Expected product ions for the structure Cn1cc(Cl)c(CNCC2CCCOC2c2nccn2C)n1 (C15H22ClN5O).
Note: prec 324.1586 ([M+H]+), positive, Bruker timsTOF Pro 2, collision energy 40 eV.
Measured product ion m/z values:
m/z	INTENSITY	Annotation
167.119	100	C9H15N2O+
129.022	73	C5H6ClN2+
179.119	64	C10H15N2O+
111.056	15	C5H7N2O+
149.108	14	C9H13N2+
122.084	7	C7H10N2+
121.076	6	C7H9N2+
95.061	5	C5H7N2+
Collision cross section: 174.7
